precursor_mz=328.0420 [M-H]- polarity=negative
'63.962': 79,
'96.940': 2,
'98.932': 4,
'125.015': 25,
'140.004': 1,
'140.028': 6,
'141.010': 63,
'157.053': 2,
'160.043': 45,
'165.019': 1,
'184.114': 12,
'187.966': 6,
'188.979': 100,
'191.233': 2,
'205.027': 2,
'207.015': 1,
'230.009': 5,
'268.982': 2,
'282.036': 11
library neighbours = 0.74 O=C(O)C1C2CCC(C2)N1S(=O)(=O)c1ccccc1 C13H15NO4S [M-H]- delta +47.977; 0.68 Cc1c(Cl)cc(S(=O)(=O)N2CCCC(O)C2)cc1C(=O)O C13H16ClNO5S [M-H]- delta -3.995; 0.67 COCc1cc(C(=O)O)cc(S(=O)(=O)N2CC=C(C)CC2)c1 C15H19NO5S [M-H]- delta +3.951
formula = C14H16ClNO4S
fragments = 188.979 C7H6ClO2S-; 160.043 C6H10NO2S-; 63.962 O2S-
name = rac-(1R,6S)-2-(2-chloro-4-methylbenzenesulfonyl)-2-azabicyclo[4.1.0]heptane-1-carboxylic acid
smiles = Cc1ccc(S(=O)(=O)N2CCCC3CC32C(=O)O)c(Cl)c1
instrument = Bruker timsTOF Pro 2
collision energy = 40 eV
ccs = 171.5
